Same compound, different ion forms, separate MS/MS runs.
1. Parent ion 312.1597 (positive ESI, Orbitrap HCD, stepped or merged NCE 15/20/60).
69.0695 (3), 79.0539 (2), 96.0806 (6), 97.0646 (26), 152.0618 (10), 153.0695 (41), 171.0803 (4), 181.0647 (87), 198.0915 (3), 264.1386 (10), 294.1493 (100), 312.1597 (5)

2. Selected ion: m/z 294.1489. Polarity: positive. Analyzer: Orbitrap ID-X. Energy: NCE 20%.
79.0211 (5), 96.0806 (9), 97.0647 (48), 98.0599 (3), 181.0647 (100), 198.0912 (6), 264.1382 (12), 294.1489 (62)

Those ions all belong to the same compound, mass 311.1524 from 312.1597 as [M+H]+, 311.1522 from 294.1489 as [M+H-H2O]+.
Question: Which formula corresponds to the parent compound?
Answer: C19H21NO3
Question: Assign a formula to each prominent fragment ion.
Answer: from the [M+H]+ precursor, 294.1493 C19H20NO2+, 264.1386 C18H18NO+, 181.0647 C13H9O+, 153.0695 C12H9+, 97.0646 C6H9O+
Question: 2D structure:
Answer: O=C(NCC1(O)CCOCC1)c1ccc(-c2ccccc2)cc1
